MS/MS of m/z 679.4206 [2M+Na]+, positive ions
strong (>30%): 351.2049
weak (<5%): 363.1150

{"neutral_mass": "328.2151", "formula": "C20H28N2O2", "fragments": "351.2049 C20H28N2NaO2+", "instrument": "Bruker timsTOF Pro 2", "collision_energy": "20/40/60 eV combined", "ccs": "261.0"}
